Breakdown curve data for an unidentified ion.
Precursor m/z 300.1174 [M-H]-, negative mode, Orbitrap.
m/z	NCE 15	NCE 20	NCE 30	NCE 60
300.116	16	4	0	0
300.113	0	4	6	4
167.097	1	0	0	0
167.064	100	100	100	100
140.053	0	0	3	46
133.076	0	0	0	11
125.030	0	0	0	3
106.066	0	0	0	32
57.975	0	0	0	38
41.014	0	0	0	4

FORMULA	C16H19N3OS
SMILES	Cc1ccc(NC(=O)Nc2nc3c(s2)CC(C)CC3)cc1
